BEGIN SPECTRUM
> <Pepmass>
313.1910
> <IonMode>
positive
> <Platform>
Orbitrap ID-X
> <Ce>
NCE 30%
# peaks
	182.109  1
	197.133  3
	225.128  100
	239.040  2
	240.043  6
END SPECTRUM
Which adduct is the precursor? [M+H]+. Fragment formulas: 225.128 C16H17O+. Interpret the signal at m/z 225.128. C16H17O+. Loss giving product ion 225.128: C3H8N2O. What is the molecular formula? C19H24N2O2. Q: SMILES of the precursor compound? Cc1cc(C)cc(Oc2ccc(CNC(=O)C(C)N)cc2C)c1.
